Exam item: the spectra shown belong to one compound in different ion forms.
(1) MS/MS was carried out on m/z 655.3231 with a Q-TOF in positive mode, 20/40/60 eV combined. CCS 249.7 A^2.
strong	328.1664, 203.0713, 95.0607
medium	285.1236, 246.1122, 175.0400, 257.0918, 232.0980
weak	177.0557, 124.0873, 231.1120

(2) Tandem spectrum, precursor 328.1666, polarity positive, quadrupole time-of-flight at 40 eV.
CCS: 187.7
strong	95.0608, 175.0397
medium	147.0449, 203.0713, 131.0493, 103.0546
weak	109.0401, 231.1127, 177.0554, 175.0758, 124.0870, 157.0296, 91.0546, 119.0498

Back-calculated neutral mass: 327.1579 from 655.3231 as [2M+H]+; 327.1593 from 328.1666 as [M+H]+.
- Molecular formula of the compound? C18H21N3O3
- Assign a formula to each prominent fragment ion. from the [M+H]+ precursor, 203.0713 C12H11O3+; 175.0397 C10H7O3+; 147.0449 C9H7O2+; 131.0493 C9H7O+; 95.0608 C5H7N2+
- Connectivity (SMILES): c12cccc(OCC)c1OCC(C(=O)N(C)Cc1cnn(C)c1)=C2
